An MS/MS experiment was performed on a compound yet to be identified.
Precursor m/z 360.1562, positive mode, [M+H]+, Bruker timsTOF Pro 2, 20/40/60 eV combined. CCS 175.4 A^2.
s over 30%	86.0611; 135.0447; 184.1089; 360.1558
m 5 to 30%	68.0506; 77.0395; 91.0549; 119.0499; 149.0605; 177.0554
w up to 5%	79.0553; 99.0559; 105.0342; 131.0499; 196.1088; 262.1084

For [M+H]+ the neutral molecule weighs 360.1562 - 1.0073 = 359.1489.
For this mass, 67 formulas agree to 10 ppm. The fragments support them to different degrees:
C11H21N9O3S +0.3 ppm, 100%
C15H22FN3O6 -0.9 ppm, 100%
C18H21N3O5 +2.2 ppm, 100%
C13H22ClN7O3 +4.6 ppm, 100%
Coverage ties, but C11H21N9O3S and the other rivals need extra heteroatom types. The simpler C18H21N3O5 is right (+2.2 ppm; RDBE 10).
How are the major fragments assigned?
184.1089 C8H14N3O2+, loss of C10H8O3
149.0605 C9H9O2+, loss of C9H13N3O3
135.0447 C8H7O2+, loss of C10H15N3O3
91.0549 C7H7+, loss of C11H15N3O5; benzyl/tropylium
86.0611 C4H8NO+, loss of C14H14N2O4
77.0395 C6H5+, loss of C12H17N3O5; phenyl
68.0506 C4H6N+, loss of C14H16N2O5
Putative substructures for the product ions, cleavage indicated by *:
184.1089 *N1CC(O)CC1c1nc(CC)no1
149.0605 *CCc1cccc2c1OCO2
135.0447 *Cc1cccc2c1OCO2
86.0611 *C1CC(O)CN1*
Answer: C18H21N3O5, CCc1noc(C2CC(O)CN2C(=O)CCc2cccc3c2OCO3)n1
